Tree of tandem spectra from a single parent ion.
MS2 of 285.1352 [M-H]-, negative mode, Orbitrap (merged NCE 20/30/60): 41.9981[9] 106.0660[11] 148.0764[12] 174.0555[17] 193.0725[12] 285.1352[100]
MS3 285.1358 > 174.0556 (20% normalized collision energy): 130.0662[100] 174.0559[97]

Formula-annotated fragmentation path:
C15H17N4O2- -(C5H9N3)-> C10H8NO2-
1. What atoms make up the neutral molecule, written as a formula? C15H18N4O2
2. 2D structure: Cc1ccc(C(=O)NCC(=O)NCc2ccn(C)n2)cc1
